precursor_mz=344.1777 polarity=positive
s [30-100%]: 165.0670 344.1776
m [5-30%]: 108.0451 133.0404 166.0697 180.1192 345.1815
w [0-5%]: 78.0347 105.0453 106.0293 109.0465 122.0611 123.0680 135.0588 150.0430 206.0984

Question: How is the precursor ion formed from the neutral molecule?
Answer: [M+H]+
Question: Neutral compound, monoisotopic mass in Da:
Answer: 343.1696
Question: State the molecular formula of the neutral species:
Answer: C19H22FN3O2
Question: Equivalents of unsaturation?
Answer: 10
Question: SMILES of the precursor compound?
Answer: COc1ccc(CNC(=O)N2CCCC2Cc2ccc(F)cc2)cn1
Question: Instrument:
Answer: Bruker timsTOF Pro 2
Question: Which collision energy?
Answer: 20/40/60 eV combined
Question: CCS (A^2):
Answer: 172.9
